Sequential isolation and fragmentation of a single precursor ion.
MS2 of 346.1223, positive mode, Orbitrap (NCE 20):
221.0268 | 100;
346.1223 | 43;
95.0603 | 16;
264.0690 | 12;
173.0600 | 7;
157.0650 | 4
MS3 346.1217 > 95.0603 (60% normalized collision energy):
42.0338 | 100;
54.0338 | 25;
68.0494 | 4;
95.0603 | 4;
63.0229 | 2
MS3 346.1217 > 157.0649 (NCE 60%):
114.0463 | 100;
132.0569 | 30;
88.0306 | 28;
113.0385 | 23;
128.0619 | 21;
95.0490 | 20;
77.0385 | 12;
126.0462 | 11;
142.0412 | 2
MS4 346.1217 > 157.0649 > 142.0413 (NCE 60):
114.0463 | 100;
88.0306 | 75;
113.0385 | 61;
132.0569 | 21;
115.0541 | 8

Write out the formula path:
C17H20N3O3S+ -(C12H13NO3S)-> C5H7N2+
C17H20N3O3S+ -(C6H11N3O2S)-> C11H9O+ -(CH3)-> C10H6O+
- Which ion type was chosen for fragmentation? [M+H]+
- Empirical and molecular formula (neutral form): C17H19N3O3S
- Connectivity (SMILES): COc1ccc(S(=O)(=O)N(C)Cc2cnn(C)c2)c2ccccc12
